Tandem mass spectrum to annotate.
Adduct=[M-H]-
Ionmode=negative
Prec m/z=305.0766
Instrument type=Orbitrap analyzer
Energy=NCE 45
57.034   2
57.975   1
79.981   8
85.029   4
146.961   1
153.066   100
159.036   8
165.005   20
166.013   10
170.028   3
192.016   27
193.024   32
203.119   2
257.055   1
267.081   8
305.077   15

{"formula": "C15H15FN2O2S", "groups": "amide; benzene ring; thiazole; aryl fluoride", "smiles": "CC1OCCC1C(=O)Nc1ncc(-c2ccc(F)cc2)s1"}
